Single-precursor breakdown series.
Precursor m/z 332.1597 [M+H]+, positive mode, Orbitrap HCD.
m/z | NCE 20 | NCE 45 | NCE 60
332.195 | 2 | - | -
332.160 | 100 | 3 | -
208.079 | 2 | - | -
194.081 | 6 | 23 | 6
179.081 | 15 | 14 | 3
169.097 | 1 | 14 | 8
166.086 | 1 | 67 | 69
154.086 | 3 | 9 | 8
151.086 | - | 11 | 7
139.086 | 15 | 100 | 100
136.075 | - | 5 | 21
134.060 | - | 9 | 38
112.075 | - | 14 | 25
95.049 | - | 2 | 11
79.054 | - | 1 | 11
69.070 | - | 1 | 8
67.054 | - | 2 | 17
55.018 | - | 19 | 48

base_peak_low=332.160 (C17H22N3O4+); base_peak_high=139.086 (C7H11N2O+)
Q: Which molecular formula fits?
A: C17H21N3O4
Q: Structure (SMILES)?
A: COc1cc(NC(=O)Cn2cnc(C(C)C)cc2=O)cc(OC)c1
